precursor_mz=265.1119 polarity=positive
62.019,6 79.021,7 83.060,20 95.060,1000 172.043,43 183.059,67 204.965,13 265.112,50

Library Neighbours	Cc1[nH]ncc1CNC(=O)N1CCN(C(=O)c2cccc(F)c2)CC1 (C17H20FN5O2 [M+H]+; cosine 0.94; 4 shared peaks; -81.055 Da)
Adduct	[M+H]+
Formula	C12H16N4OS
Precursor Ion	C12H17N4OS+
Fragments	183.059 C8H11N2OS+, 95.060 C5H7N2+
Smiles	CC(C)c1nc(C(=O)NCc2cnn(C)c2)cs1
Instrument	Orbitrap ID-X
Collision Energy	NCE 20
